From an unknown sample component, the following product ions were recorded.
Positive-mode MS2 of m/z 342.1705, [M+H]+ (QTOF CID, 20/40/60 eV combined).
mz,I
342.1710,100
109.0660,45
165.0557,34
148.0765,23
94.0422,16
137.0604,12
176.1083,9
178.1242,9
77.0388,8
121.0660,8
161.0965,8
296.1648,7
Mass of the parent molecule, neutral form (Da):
341.1627
Looking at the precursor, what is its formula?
C20H24NO4+
Which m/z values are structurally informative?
77.0388 = phenyl
Proposed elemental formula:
C20H23NO4
What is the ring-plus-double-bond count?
10
In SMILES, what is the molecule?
COc1cccc(C(C(=O)O)N2CCC(c3ccccc3OC)C2)c1
